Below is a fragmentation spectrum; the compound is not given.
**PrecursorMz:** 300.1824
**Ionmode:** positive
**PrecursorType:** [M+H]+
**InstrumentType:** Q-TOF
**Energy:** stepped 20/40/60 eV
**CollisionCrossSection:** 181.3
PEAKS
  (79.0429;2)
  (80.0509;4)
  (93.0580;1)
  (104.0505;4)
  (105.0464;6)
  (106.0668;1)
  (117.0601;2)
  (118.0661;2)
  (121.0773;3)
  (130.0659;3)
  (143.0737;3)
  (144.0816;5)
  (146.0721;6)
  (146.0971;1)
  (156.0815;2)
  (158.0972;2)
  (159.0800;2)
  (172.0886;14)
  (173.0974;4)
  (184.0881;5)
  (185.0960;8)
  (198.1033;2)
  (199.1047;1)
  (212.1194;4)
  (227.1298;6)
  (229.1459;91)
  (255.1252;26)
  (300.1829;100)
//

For [M+H]+ the neutral molecule weighs 300.1824 - 1.0073 = 299.1751.
Candidates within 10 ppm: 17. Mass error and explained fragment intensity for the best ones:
C16H21N5O +1.7 ppm, 98%
C14H26N3O2P -3.8 ppm, 69%
C8H25N7O3S +3.9 ppm, 75%
C11H21F4N5 +6.1 ppm, 67%
C13H27F2NO2S +6.9 ppm, 64%
Formula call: C16H21N5O | +1.7 ppm | RDBE 9
Observed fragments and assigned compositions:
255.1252 C14H15N4O+, loss of dimethylamine or ethylamine (C2H7N)
229.1459 C13H17N4+, loss of C3H5NO
227.1298 C13H15N4+, loss of C3H7NO
184.0881 C11H10N3+, loss of C5H12N2O
172.0886 C10H10N3+, loss of C6H12N2O
146.0721 C8H8N3+, loss of C8H14N2O
105.0464 C6H5N2+, loss of C10H17N3O
Substructure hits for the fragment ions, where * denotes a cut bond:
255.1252 *C(=O)N1CCC(c2cc(-c3ccncc3)[nH]n2)CC1
229.1459 *N1CCC(c2cc(-c3ccncc3)[nH]n2)CC1
227.1298 *N1CCC(c2cc(-c3ccncc3)[nH]n2)CC1
146.0721 *c1cc(-c2ccncc2)[nH]n1
The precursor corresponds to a C16H21N5O species with structure CCNC(=O)N1CCC(c2cc(-c3ccncc3)[nH]n2)CC1.
